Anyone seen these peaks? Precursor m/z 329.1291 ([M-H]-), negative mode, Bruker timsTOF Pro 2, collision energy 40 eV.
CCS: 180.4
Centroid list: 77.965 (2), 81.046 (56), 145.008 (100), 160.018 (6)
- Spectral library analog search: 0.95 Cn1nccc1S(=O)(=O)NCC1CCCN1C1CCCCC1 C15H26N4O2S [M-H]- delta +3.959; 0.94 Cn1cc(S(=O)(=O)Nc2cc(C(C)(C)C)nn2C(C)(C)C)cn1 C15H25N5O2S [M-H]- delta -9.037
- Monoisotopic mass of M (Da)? 330.1362
- what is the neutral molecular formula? C13H22N4O4S
- Fragment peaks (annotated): 160.018 C4H6N3O2S-; 145.008 C4H5N2O2S-; 81.046 C4H5N2-
- Structure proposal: Cn1cc(S(=O)(=O)NCC(=O)NCC2(O)CCCCC2)cn1
